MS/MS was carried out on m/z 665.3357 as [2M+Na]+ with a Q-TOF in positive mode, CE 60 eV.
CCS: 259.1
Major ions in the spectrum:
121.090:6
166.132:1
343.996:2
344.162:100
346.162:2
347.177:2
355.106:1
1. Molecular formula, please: C21H23NO2
2. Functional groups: amide, alcohol, benzene ring, piperidine, pyrrolidine
3. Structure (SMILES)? O=C(C(c1ccccc1)c1ccccc1)N1C2CCC1CC(O)C2
